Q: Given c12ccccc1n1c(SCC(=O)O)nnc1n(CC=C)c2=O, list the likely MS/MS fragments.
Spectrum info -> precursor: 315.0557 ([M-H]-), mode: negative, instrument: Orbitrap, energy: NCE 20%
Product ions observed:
low [≤ 5 %]: 182.0714. mid [5–30 %]: 81.0453 / 257.0493 [C12H9N4OS-] / 271.0649 [C13H11N4OS-]. high [> 30 %]: 200.0819 / 225.0770 [C12H9N4O-].
